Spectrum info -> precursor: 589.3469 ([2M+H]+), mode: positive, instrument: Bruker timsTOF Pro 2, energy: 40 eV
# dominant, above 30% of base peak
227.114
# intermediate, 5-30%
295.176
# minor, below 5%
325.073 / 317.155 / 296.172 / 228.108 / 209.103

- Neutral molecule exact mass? 294.1692
- Give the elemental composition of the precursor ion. C28H45N8O6+
- Major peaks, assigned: 295.176 C14H23N4O3+; 227.114 C9H15N4O3+
- Assignment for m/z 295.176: C14H23N4O3+
- Assigned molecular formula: C14H22N4O3
- rdbe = 6
- Functional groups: amide; piperidine
- Elucidated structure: O=C(COC1CCCC1)N1CCCC(c2nc(=O)[nH][nH]2)C1
